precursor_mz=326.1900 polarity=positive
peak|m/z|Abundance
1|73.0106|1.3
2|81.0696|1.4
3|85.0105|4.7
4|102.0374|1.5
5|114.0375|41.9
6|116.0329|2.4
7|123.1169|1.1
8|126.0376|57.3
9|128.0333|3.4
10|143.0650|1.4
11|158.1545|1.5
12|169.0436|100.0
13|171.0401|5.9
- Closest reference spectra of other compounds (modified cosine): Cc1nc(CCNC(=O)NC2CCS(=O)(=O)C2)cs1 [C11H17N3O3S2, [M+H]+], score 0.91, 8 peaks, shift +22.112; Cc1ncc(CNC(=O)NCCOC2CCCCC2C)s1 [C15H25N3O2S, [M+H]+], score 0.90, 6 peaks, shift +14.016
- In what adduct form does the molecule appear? [M+H]+
- Monoisotopic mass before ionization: 325.1824
- Candidate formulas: C16H27N3O2S (+1.0 ppm), C13H26ClF2N5 (-5.4 ppm), C18H25F2NO2 (-8.0 ppm), C13H29Cl2N5 (+8.4 ppm), C13H31N3O2S2 (-9.4 ppm); 25 CHNOPSFCl formulas within 10 ppm
- Give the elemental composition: C16H27N3O2S
- Substructures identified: urea; thiazole
- Report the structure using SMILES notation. Cc1nc(C)c(CNC(=O)NCC2CCOC2C(C)(C)C)s1
- MS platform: Bruker timsTOF Pro 2
- Energy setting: 40 eV
- CCS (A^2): 177.7
